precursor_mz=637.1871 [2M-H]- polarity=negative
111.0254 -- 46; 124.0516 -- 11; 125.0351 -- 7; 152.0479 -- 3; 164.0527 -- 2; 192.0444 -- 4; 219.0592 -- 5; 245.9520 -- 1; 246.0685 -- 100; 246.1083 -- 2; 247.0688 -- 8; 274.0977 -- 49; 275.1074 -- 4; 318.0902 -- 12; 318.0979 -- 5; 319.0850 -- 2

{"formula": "C15H14FN3O4", "fragments": "246.0685 C12H9FN3O2-, 125.0351 C5H5N2O2-, 124.0516 C5H6N3O-, 111.0254 C6H4FO-", "rdbe": "10", "smiles": "Cn1ncc(C(=O)O)c1C(=O)NC1CCOc2ccc(F)cc21", "instrument": "Bruker timsTOF Pro 2", "collision_energy": "60 eV", "ccs": "238.2"}
